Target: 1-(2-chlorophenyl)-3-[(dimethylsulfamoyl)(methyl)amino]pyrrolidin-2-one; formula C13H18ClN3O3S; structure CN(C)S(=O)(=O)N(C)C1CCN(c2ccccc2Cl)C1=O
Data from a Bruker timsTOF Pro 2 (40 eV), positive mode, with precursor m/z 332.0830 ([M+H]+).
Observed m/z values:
68.0500[29],70.0655[41],84.0449[15],108.0118[14],138.0111[15],140.0268[100],154.0424[26],166.0424[11],194.0372[11],195.0443[10],223.0634[21],259.0298[18],287.0255[13]
